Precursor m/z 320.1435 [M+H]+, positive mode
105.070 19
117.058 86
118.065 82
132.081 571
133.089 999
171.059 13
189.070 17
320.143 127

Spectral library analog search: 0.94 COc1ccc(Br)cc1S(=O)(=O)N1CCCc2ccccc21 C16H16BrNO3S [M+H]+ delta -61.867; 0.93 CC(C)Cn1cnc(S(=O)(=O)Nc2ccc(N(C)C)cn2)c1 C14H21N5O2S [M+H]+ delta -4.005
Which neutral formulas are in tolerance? C16H21N3O2S (+2.4 ppm), C10H23F2N3O4S (-4.7 ppm), C9H18FN9OS (+7.3 ppm); 43 CHNOPSFCl formulas within 10 ppm
What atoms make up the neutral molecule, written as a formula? C16H21N3O2S
Formula, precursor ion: C16H22N3O2S+
Assigned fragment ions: 133.089 C9H11N+; 132.081 C9H10N+; 118.065 C8H8N+; 117.058 C8H7N+
Rings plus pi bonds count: 8
Functional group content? aniline nitrogen; sulfonamide; benzene ring; imidazole
Structure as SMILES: Cc1cccc2c1N(S(=O)(=O)c1cn(CC(C)C)cn1)CC2
Which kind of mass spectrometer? Bruker timsTOF Pro 2
CE: 20/40/60 eV combined
CCS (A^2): 172.0
